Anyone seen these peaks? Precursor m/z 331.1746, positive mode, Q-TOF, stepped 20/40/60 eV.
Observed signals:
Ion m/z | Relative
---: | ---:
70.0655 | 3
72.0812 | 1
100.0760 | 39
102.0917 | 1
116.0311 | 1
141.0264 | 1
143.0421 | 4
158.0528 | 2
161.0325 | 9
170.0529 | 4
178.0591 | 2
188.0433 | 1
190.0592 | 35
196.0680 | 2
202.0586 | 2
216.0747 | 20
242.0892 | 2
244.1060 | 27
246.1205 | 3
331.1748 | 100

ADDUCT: [M+H]+
FORMULA: C15H21F3N4O
SMILES: Cc1cc(C(F)(F)F)nc(N2CCC(CN3CCOCC3)C2)n1
